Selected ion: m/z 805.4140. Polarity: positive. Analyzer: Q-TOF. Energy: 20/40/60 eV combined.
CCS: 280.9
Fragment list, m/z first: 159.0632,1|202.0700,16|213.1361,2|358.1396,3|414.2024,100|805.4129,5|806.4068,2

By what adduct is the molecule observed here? [2M+Na]+. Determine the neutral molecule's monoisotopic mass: 391.2121. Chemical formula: C21H25N7O. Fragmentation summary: 414.2024 C21H25N7NaO+; 358.1396 C17H17N7NaO+; 202.0700 C7H9N5NaO+. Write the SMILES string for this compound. c1ccc(Cn2ccnc2C2N(C(=O)c3nc4n(n3)CCCN4)CC2(C)C)cc1.
